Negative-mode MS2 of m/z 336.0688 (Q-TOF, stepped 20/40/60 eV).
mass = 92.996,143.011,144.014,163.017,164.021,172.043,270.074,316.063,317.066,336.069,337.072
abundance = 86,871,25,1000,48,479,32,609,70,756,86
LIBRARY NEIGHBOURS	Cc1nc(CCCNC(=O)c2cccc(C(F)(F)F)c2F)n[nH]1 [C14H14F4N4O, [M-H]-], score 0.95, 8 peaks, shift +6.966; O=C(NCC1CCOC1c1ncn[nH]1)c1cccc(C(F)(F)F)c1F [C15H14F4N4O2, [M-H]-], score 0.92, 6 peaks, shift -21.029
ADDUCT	[M-H]-
FORMULA	C14H15F4NO2S
FRAGMENTS	316.063 C14H13F3NO2S-; 163.017 C7H3F4-; 143.011 C7H2F3-
SMILES	C1CC(O)(CNC(=O)c2cccc(C(F)(F)F)c2F)CCS1
